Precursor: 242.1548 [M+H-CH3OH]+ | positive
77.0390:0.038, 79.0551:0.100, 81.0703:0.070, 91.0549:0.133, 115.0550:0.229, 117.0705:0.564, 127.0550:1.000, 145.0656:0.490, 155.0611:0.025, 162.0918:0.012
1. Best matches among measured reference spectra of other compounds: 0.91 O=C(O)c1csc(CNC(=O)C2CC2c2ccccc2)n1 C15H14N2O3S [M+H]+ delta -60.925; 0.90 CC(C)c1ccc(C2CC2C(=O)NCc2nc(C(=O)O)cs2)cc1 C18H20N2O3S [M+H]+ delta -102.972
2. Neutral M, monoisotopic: 273.1729
3. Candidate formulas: C10H23N7S (+0.6 ppm), C17H23NO2 (+3.1 ppm), C10H20FN7O (+8.8 ppm); 8 CHNOPSFCl formulas within 10 ppm
4. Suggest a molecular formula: C17H23NO2
5. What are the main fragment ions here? 145.0656 C10H9O+; 127.0550 C10H7+; 117.0705 C9H9+; 115.0550 C9H7+; 91.0549 C7H7+; 81.0703 C6H9+; 79.0551 C6H7+; 77.0390 C6H5+
6. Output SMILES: COC1(CCNC(=O)C2CC2c2ccccc2)CCC1
7. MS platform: Bruker timsTOF Pro 2
8. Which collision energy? 40 eV
9. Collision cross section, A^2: 171.2
